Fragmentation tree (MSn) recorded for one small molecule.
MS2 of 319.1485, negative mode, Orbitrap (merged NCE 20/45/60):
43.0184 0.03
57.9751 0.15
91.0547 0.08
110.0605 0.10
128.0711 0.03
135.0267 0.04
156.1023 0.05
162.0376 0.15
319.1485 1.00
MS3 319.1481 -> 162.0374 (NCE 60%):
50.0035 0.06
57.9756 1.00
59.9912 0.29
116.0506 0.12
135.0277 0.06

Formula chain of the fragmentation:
C17H23N2O2S- -(C8H15NO2)-> C9H8NS-
{"adduct": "[M-H]-", "formula": "C17H24N2O2S", "smiles": "c1ccccc1CCNC(=S)N1CCC(C(=O)OCC)CC1", "name": "ethyl 1-[(2-phenylethyl)carbamothioyl]piperidine-4-carboxylate"}
